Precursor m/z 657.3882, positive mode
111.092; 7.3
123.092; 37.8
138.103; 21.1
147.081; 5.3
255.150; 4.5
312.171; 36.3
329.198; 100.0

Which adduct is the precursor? [2M+H]+. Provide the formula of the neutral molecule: C18H24N4O2. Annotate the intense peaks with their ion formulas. 329.198 C18H25N4O2+; 312.171 C18H22N3O2+; 123.092 C7H11N2+. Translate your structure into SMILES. n1c(C)c(CNC(=O)C2(N)CCc3c(OC)cccc32)c(C)n1C. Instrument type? Bruker timsTOF Pro 2. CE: 20/40/60 eV combined. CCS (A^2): 251.6.
